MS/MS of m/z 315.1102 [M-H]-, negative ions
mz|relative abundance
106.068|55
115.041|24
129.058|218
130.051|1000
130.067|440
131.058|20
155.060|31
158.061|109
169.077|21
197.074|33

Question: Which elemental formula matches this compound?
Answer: C15H16N4O4
Question: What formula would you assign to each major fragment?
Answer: 130.051 C5H8NO3-
Question: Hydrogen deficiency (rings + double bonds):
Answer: 10
Question: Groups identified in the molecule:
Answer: carboxylic acid, amide, benzene ring, morpholine
Question: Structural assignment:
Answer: C1CN(C(=O)c2cn(-c3cccc(C)c3)nn2)CC(C(=O)O)O1
Question: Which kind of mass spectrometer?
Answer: Bruker timsTOF Pro 2
Question: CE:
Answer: 60 eV
Question: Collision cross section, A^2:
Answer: 174.9
